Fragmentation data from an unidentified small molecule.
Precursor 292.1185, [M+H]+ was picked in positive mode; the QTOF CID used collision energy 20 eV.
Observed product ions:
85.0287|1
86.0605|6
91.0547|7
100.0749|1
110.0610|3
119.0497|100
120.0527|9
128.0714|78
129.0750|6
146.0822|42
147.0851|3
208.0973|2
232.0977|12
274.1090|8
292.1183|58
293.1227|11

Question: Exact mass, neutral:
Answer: 291.1107
Question: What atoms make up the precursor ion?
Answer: C15H18NO5+
Question: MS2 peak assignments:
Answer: 274.1090 C15H16NO4+, 232.0977 C13H14NO3+, 146.0822 C6H12NO3+, 128.0714 C6H10NO2+, 119.0497 C8H7O+
Question: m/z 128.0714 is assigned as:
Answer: C6H10NO2+
Question: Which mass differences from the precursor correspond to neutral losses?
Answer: H2O (water) to 274.1090; C2H4O2 (acetic acid) to 232.0977
Question: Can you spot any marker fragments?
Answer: 91.0547 = benzyl/tropylium
Question: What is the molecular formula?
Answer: C15H17NO5
Question: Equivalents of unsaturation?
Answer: 8
Question: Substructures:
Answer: carboxylic acid, amide, benzene ring, morpholine
Question: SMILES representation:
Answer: O=C(O)CC1CN(C(=O)C2COc3ccccc32)CCO1
